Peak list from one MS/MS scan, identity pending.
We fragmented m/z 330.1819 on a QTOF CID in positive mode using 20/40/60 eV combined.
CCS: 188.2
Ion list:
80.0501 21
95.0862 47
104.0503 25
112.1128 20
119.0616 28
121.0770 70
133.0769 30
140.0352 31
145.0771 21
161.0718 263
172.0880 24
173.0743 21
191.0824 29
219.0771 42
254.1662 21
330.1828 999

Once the [M+H]+ adduct is accounted for, M = 330.1819 - 1.0073 = 329.1746 Da.
10 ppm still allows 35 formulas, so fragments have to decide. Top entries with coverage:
C11H23N9OS 0.0 ppm, 86%
C18H23N3O3 +2.1 ppm, 97%
C12H24N7O2P +5.2 ppm, 92%
C11H20FN9O2 +6.8 ppm, 92%
C13H21F2N7O -8.9 ppm, 83%
Note: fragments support C18H23N3O3 best. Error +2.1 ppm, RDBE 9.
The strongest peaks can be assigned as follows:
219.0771 C11H11N2O3+, loss of C7H13N
161.0718 C9H9N2O+, loss of C9H15NO2
140.0352 C6H6NO3+, loss of C12H18N2
133.0769 C8H9N2+, loss of C10H15NO3
121.0770 C7H9N2+, loss of C11H15NO3
95.0862 C7H11+, loss of C11H13N3O3
Possible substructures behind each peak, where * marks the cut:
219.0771 *C(=O)C1OCC(=O)N(C)C1c1cccnc1
161.0718 *CC(=O)N(C)C(*)c1cccnc1
140.0352 *C(=O)C1OCC(=O)N(C)C1*
121.0770 *C(c1cccnc1)N(*)C
Matched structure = rac-(5R,6S)-6-{2-azaspiro[3.4]octane-2-carbonyl}-4-methyl-5-(pyridin-3-yl)morpholin-3-one, C18H23N3O3, CN1C(=O)COC(C(=O)N2CC3(CCCC3)C2)C1c1cccnc1
Isomeric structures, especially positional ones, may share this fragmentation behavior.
